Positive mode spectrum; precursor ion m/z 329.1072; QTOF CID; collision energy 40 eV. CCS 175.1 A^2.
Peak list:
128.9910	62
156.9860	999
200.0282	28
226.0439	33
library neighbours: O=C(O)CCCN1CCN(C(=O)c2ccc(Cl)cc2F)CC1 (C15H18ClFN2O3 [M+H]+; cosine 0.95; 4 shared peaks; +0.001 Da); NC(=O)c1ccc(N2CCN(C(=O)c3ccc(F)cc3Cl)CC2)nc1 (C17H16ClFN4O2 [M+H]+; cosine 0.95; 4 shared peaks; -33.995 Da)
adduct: [M+H]+
candidate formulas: C9H16N10S2 (-0.5 ppm), C7H16F4N4O6 (-2.1 ppm), C15H18ClFN2O3 (+2.8 ppm), C8H21ClN8S2 (-6.1 ppm), C10H21ClN4O4S (+8.3 ppm); 72 CHNOPSFCl formulas within 10 ppm
formula: C15H18ClFN2O3
fragments: 226.0439 C11H10ClFNO+; 156.9860 C7H3ClFO+; 128.9910 C6H3ClF+
groups: carboxylic acid; amide; tertiary amine; benzene ring; piperazine; aryl fluoride; aryl chloride
smiles: C(CCC(=O)O)N1CCN(C(=O)c2ccc(F)cc2Cl)CC1
name: 4-[4-(2-chloro-4-fluorobenzoyl)piperazin-1-yl]butanoic acid
